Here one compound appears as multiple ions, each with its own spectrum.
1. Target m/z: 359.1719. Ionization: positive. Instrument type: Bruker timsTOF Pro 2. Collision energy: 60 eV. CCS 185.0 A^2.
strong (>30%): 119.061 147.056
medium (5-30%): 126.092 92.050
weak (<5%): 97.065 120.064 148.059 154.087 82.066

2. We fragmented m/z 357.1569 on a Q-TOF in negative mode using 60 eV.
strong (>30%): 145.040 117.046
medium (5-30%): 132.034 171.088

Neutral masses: 358.1646 from 359.1719 as [M+H]+, 358.1642 from 357.1569 as [M-H]-.
formula	C18H22N4O4
fragments	from the [M+H]+ precursor, 147.056 C8H7N2O+, 126.092 C7H12NO+, 119.061 C7H7N2+, 97.065 C6H9O+, 92.050 C6H6N+
smiles	CNC(=O)C12CCOCC1CN(C(=O)Cn1c(=O)[nH]c3ccccc31)C2
